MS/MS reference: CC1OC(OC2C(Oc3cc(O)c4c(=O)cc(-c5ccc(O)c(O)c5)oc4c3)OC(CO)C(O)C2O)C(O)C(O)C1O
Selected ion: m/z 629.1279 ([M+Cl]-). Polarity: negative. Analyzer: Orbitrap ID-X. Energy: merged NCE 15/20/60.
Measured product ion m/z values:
msms <- data.frame(mass = c(284.0326, 285.0405, 593.1524),
  i = c(68, 100, 11),
  assignment = c("C15H8O6-", "C15H9O6-", "C27H29O15-"))
